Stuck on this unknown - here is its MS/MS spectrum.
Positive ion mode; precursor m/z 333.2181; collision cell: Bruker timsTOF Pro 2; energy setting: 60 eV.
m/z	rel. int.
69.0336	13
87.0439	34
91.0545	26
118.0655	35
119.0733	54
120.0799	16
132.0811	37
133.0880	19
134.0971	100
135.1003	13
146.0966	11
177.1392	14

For [M+H]+ the neutral molecule weighs 333.2181 - 1.0073 = 332.2108.
Considering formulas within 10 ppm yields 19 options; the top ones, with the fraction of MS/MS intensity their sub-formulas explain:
C19H28N2O3 +2.5 ppm, 87%
C17H25FN6 -5.0 ppm, 79%
C13H29N6O2P +5.6 ppm, 68%
C12H25FN8O2 +7.1 ppm, 73%
m/z 87.0439 is explained by C19H28N2O3 as C4H7O2+; no subformula of C17H25FN6 matches it.
best_formula=C19H28N2O3 ppm_error=+2.5 rdbe=7
Major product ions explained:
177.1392 C11H17N2+, loss of C8H12O3
134.0971 C9H12N+, loss of C10H17NO3
132.0811 C9H10N+, loss of C10H19NO3
119.0733 C8H9N+, loss of C11H20NO3
118.0655 C8H8N+, loss of C11H21NO3
91.0545 C7H7+, loss of C12H22N2O3
87.0439 C4H7O2+, loss of C15H22N2O
Verdict: 1-(3-methylphenyl)-4-[3-(propan-2-yloxy)oxolane-3-carbonyl]piperazine, formula C19H28N2O3, SMILES Cc1cccc(N2CCN(C(=O)C3(OC(C)C)CCOC3)CC2)c1.
